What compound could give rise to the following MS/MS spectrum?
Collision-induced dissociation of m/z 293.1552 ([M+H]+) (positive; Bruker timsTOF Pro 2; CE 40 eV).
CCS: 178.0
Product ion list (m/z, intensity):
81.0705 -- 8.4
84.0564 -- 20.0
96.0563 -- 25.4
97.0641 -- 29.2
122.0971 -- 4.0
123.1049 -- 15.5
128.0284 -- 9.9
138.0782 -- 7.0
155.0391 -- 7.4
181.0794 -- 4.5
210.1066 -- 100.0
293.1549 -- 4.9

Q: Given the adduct [M+H]+, what is the neutral mass? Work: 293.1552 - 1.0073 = 292.1479 Da.
We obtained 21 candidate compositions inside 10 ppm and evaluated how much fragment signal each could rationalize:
C10H21FN6OS -0.8 ppm, 100%
C13H20N6S +3.1 ppm, 100%
C12H22ClFN4O +4.5 ppm, 97%
C10H18F2N6O2 +6.8 ppm, 96%
Rather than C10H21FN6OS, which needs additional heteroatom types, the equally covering C13H20N6S is selected (+3.1 ppm, RDBE 7).
Observed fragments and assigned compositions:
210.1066 C10H16N3S+, loss of C3H5N3
181.0794 C9H13N2S+, loss of C4H8N4
128.0284 C4H6N3S+, loss of C9H15N3
97.0641 C4H7N3+, loss of C9H14N3S
96.0563 C4H6N3+, loss of C9H15N3S
84.0564 C3H6N3+, loss of C10H15N3S
81.0705 C6H9+, loss of C7H12N6S
Possible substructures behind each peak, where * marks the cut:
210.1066 *CNc1nnc(CC2CCCCC2)s1
181.0794 *c1nnc(CC2CCCCC2)s1
128.0284 *CNc1nnc(C*)s1
97.0641 *Cc1cnnn1C
Compound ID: 5-(cyclohexylmethyl)-N-[(1-methyl-1H-1,2,3-triazol-5-yl)methyl]-1,3,4-thiadiazol-2-amine; molecular formula C13H20N6S; SMILES Cn1nncc1CNc1nnc(CC2CCCCC2)s1
